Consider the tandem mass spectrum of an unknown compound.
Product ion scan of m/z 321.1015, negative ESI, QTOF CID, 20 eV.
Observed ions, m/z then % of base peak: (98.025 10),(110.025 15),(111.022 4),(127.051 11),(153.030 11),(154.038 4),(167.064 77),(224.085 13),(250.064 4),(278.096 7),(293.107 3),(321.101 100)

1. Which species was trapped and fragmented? [M-H]-
2. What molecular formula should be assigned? C16H19ClN2O3
3. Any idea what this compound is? 2-[2-(3-chlorophenyl)-3-methylbutanoyl]-5-oxa-2,7-diazaspiro[3.4]octan-6-one
4. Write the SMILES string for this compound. C(C)(C)C(C(=O)N1CC2(CNC(=O)O2)C1)c1cccc(Cl)c1
